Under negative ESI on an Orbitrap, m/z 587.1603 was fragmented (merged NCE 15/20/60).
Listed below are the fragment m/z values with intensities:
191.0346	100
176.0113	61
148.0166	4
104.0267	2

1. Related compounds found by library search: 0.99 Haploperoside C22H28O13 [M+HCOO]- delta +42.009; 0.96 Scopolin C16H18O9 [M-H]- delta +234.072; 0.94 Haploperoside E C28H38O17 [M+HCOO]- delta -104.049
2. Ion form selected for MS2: [M+HCOO]-
3. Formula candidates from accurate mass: C27H20F2N8O3 (-1.0 ppm), C24H30O14 (-2.7 ppm), C20H25F3N10OS2 (+2.7 ppm), C20H35Cl2F3N2O5S (+4.6 ppm); 301 CHNOPSFCl formulas within 5 ppm
4. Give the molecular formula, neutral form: C24H30O14
5. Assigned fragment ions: 191.0346 C10H7O4-; 176.0113 C9H4O4-; 148.0166 C8H4O3-
6. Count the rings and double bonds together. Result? 10
7. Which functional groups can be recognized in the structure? ester, alcohol, methoxy, glycoside, benzene ring
8. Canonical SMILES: COc1cc2ccc(=O)oc2cc1OC1OC(COC2OC(C)C(O)C(O)C2O)C(O)C(OC(C)=O)C1O
